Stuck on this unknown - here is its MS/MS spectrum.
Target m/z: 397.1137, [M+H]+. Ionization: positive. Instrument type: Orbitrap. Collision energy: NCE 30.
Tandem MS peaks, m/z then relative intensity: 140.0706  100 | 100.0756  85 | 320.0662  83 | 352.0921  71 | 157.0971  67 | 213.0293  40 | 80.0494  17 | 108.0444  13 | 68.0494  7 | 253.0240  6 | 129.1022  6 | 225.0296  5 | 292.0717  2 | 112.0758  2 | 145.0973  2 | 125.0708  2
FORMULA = C17H18F2N4O3S
SMILES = COC1CC(C(N)=O)N(CC(=O)Nc2nc(-c3ccc(F)c(F)c3)cs2)C1
